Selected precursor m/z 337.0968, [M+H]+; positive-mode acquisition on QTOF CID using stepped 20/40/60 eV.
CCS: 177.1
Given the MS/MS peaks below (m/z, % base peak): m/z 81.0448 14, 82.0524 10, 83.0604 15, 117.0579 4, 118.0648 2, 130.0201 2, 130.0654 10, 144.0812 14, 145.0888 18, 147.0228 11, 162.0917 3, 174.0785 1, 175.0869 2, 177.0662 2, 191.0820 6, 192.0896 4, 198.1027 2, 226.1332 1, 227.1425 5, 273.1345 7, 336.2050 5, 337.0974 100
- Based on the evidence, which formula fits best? C14H16N4O4S
- Annotation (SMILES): Cn1nccc1S(=O)(=O)N1CCCCc2cc([N+](=O)[O-])ccc21
